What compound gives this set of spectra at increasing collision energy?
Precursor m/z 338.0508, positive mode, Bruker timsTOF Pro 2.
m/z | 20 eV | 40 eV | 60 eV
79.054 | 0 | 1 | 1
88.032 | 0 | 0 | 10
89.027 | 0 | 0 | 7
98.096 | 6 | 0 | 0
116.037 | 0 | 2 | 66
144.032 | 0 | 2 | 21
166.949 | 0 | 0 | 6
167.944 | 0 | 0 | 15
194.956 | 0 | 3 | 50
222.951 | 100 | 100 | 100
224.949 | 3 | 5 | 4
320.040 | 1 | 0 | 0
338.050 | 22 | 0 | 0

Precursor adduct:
[M+H]+
What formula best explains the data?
C14H16BrN3O2
Best-matching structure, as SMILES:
O=C(c1cnn2cccc(Br)c12)N1CCCC(O)CC1
What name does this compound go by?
1-{4-bromopyrazolo[1,5-a]pyridine-3-carbonyl}azepan-4-ol
